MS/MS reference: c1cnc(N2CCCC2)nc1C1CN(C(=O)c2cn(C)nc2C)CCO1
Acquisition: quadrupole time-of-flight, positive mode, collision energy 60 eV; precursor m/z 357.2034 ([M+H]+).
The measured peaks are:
peakList = [(108.0564,61),(122.0716,25),(123.0559,999),(150.0667,206),(166.0981,56),(190.0981,49),(192.1141,71)]
